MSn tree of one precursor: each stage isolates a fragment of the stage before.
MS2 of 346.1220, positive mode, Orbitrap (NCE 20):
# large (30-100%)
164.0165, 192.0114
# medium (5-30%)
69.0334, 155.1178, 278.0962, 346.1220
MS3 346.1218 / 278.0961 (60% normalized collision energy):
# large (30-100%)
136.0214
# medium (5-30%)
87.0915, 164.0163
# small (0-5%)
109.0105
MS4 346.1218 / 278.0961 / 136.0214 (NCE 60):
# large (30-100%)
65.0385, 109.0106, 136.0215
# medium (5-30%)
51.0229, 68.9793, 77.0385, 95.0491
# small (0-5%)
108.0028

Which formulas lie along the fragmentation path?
C17H20N3O3S+, minus C4H4O gives C13H16N3O2S+, minus C6H10N2O2 gives C7H6NS+
Adduct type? [M+H]+. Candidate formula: C17H19N3O3S. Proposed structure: C(C(=O)N1CCN(C(=O)C2CC2)CC1)n1c(=O)sc2ccccc21.
